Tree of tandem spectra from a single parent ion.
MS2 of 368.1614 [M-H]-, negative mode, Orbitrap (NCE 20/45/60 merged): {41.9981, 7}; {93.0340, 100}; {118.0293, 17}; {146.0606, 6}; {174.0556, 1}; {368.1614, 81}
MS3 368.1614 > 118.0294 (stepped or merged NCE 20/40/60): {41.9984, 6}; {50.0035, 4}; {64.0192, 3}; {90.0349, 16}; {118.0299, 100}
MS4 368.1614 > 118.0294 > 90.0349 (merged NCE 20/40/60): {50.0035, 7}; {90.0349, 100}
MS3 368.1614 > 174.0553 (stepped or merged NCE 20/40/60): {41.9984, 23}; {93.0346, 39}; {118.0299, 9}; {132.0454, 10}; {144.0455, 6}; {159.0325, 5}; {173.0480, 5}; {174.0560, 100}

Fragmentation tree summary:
C20H22N3O4- -(C13H18N2O3)-> C7H4NO- -(CO)-> C6H4N-
C20H22N3O4- -(C10H14N2O2)-> C10H8NO2-
{"formula": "C20H23N3O4", "smiles": "N#CC1(CCCN2C(=O)NC3(CCOc4ccccc43)C2=O)CCOCC1"}
